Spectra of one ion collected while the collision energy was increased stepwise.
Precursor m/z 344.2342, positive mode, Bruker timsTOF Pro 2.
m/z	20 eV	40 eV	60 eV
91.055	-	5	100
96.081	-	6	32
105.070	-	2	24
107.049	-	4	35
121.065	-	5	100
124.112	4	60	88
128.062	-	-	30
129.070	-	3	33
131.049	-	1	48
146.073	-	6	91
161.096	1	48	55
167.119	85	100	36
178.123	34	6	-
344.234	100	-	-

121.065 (C8H9O+) becomes the base peak at high energy, while 344.234 (C20H30N3O2+) holds that role at low energy.
ADDUCT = [M+H]+
FRAGMENTS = 178.123 C11H16NO+, 167.119 C9H15N2O+, 161.096 C11H13O+, 146.073 C8H8N3+, 131.049 C9H7O+, 129.070 C10H9+, 128.062 C10H8+, 124.112 C8H14N+
FORMULA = C20H29N3O2
SMILES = COc1ccc(C2CCN(C(=O)NC3CCN(C4CC4)CC3)C2)cc1
